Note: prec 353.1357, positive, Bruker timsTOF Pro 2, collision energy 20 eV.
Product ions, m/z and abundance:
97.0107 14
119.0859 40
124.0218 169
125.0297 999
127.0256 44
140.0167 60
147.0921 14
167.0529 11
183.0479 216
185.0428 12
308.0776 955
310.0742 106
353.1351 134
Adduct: [M+H]+
Formula: C17H24N2O2S2
Name: N-[2-(dimethylamino)-2-(thiophen-2-yl)ethyl]-4-(propan-2-yl)benzene-1-sulfonamide
Smiles: CC(C)c1ccc(S(=O)(=O)NCC(c2cccs2)N(C)C)cc1
